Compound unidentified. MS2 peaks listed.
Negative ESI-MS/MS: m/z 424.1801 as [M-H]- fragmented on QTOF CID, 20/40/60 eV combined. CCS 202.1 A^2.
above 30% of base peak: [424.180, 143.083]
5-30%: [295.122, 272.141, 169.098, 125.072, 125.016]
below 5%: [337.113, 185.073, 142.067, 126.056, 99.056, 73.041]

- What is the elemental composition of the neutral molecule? C24H28ClN3O2
- Structure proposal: CC(Cc1cccc(Cl)c1)NC(=O)C(Cc1c[nH]c2ccccc12)NC(=O)C(C)C
